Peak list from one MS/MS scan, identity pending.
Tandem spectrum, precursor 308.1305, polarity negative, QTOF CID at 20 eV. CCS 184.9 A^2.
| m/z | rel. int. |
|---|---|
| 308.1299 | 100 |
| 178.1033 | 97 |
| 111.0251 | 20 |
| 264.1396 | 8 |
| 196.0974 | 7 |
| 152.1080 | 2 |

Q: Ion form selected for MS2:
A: [M-H]-
Q: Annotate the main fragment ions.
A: 264.1396 C15H19FNO2-, 196.0974 C10H14NO3-, 178.1033 C11H13FN-, 111.0251 C6H4FO-
Q: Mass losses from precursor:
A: CO2 (carbon dioxide) to 264.1396
Q: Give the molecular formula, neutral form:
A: C16H20FNO4
Q: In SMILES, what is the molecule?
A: CC(C)(Oc1ccc(F)cc1)C(=O)N1CCCC(C(=O)O)C1
